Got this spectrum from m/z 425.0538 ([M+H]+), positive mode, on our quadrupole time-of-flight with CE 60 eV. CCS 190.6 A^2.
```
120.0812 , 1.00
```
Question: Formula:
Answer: C18H21BrN2O3S
Question: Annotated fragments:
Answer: 120.0812 C8H10N+
Question: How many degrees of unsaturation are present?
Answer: 9
Question: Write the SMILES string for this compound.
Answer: COc1cc(C)c(Br)cc1S(=O)(=O)N1CCN(c2ccccc2)CC1
Question: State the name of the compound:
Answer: 1-(5-bromo-2-methoxy-4-methylbenzenesulfonyl)-4-phenylpiperazine
